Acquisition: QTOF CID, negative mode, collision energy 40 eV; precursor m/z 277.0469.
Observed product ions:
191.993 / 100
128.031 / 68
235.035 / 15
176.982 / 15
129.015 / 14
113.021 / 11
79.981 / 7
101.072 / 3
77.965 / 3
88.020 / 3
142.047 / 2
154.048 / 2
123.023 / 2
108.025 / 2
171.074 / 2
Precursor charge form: [M-H]-
Neutral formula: C10H12F2N2O3S
Candidate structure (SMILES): CC(=O)NCCNS(=O)(=O)c1ccc(F)c(F)c1
Putative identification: N-[2-(3,4-difluorobenzenesulfonamido)ethyl]acetamide
